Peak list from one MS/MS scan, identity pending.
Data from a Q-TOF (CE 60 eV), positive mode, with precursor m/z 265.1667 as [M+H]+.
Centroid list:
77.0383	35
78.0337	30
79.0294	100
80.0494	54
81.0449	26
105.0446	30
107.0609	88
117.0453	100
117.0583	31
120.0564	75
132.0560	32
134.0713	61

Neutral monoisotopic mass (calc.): 264.1586. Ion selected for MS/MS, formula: C13H21N4O2+. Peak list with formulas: 134.0713 C7H8N3+; 120.0564 C6H6N3+; 117.0453 C7H5N2+; 80.0494 C5H6N+; 79.0294 C4H3N2+. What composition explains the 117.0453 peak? C7H5N2+. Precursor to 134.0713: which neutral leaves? C6H13NO2. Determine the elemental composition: C13H20N4O2. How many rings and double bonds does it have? 6. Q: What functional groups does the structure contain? amide; methoxy; piperidine. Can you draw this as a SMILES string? CCNC(=O)c1ccc(N2CCCC(OC)C2)nn1.
